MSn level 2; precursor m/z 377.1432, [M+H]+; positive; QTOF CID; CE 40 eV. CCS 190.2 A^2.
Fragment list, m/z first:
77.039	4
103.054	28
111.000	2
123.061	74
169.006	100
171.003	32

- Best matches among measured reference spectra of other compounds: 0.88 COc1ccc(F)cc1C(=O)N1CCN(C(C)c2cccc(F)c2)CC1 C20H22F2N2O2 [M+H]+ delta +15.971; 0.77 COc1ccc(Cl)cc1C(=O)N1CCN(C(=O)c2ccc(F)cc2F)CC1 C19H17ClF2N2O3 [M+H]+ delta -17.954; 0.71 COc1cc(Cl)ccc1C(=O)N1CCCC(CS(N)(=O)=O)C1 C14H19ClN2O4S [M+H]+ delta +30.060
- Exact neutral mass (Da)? 376.1354
- what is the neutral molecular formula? C20H22ClFN2O2
- Structural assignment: COc1ccc(Cl)cc1C(=O)N1CCN(C(C)c2cccc(F)c2)CC1
